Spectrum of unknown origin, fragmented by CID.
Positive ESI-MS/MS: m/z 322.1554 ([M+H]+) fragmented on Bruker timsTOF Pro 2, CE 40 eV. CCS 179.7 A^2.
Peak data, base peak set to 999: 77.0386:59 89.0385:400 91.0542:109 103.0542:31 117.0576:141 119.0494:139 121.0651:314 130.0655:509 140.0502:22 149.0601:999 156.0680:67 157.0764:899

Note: [M+H]+ assumed; M = 322.1554 - 1.0073 = 321.1481 Da.
Elemental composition C19H19N3O2 (+1.2 ppm, RDBE 12), picked from 33 formulas within 10 ppm.
Reading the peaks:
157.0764 C10H9N2+, loss of C9H11NO2
156.0680 C10H8N2+, loss of C9H12NO2
149.0601 C9H9O2+, loss of C10H11N3
130.0655 C9H8N+, loss of C10H12N2O2
121.0651 C8H9O+, loss of C11H11N3O
119.0494 C8H7O+, loss of C11H13N3O
117.0576 C8H7N+, loss of C11H13N2O2
91.0542 C7H7+, loss of C12H13N3O2; benzyl/tropylium
89.0385 C7H5+, loss of C12H15N3O2
The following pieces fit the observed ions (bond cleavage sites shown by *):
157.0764 *Cc1ccccc1-n1cccn1
156.0680 *Cc1ccccc1-n1cccn1
149.0601 *C(=O)c1cccc(COC)c1
121.0651 *c1cccc(COC)c1
The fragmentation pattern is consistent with COCc1cccc(C(=O)NCc2ccccc2-n2cccn2)c1, formula C19H19N3O2.
